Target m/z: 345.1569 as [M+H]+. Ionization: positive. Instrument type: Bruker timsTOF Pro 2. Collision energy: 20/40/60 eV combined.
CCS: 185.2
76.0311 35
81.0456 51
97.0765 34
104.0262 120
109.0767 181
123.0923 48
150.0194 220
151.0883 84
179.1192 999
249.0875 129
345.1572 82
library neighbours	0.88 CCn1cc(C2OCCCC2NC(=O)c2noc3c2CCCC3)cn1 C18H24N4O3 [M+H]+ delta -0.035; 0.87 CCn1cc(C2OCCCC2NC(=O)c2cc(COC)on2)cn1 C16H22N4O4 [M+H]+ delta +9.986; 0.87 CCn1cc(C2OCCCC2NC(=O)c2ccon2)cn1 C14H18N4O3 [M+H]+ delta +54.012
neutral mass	344.1485
formula	C17H20N4O4
smiles	CCn1cc(C2OCCCC2NC(=O)c2cccc([N+](=O)[O-])c2)cn1
